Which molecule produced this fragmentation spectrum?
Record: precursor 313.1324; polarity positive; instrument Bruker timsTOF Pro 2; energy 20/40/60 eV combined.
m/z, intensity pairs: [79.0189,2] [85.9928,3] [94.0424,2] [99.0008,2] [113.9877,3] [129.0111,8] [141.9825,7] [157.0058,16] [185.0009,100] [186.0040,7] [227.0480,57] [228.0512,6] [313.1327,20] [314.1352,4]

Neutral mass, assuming [M+H]+: 313.1324 - 1.0073 = 312.1251 Da.
43 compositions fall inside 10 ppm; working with C15H21ClN2O3 (+3.4 ppm; RDBE 6).
What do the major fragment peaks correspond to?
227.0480 C11H12ClO3+, loss of C4H10N2
185.0009 C8H6ClO3+, loss of C7H16N2
157.0058 C7H6ClO2+, loss of C8H16N2O
129.0111 C6H6ClO+, loss of C9H16N2O2
These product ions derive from CCCOc1c(Cl)cc(C(=O)N2CCC(N)C2)cc1OC, molecular formula C15H21ClN2O3.
